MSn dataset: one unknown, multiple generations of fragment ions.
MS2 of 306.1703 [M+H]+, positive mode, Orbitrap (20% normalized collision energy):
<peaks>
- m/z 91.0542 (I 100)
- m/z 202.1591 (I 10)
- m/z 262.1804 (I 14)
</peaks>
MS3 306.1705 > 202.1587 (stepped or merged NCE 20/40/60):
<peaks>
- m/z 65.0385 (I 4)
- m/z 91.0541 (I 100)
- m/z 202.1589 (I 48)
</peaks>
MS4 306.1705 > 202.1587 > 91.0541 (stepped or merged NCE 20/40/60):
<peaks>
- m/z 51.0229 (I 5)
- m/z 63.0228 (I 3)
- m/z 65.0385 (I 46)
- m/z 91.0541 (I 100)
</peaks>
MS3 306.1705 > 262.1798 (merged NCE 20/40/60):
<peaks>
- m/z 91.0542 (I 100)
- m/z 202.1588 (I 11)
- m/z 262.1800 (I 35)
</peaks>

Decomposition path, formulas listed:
C17H24NO4+ -(C3H4O4)-> C14H20N+ -(C7H13N)-> C7H7+
C17H24NO4+ -(CO2)-> C16H24NO2+
Question: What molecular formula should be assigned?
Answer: C17H23NO4
Question: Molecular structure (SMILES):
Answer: COC(=O)C(NC(=O)OCc1ccccc1)C1CCCCC1
